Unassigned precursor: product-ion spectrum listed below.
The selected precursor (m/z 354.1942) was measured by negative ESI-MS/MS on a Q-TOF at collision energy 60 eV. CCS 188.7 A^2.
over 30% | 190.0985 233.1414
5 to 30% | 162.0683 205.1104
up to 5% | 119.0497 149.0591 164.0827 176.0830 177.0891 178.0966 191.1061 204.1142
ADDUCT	[M-H]-
NEUTRAL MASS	355.2008
PRECURSOR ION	C19H24N5O2-
FORMULA	C19H25N5O2
RDBE	10
SMILES	Cc1cc(C)c(C(=O)N2CCC(c3cc(O)nc(N4CCCC4)n3)C2)[nH]1
NAME	6-[1-(3,5-dimethyl-1H-pyrrole-2-carbonyl)pyrrolidin-3-yl]-2-(pyrrolidin-1-yl)pyrimidin-4-ol
